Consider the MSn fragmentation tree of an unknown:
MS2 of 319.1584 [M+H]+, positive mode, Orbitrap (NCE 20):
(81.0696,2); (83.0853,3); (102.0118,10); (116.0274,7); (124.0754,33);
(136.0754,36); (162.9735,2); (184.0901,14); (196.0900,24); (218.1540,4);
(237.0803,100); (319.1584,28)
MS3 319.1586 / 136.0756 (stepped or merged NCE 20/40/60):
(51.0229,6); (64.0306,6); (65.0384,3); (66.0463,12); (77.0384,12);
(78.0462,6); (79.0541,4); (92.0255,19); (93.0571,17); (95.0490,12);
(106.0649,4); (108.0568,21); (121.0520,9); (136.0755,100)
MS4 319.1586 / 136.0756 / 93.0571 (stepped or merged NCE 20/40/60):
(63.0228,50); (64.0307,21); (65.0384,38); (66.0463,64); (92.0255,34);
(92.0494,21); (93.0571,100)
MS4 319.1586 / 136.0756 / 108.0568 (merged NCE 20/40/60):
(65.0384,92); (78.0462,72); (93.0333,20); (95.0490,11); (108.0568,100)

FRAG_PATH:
C16H23N4OS+, minus C8H13N3S gives C8H10NO+, minus C2H3O gives C6H7N+
C16H23N4OS+, minus C8H13N3S gives C8H10NO+, minus CH2N gives C7H8O+
- Chemical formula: C16H22N4OS
- Assigned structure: COc1cccc(NCc2n[nH]c(=S)n2C2CCCCC2)c1
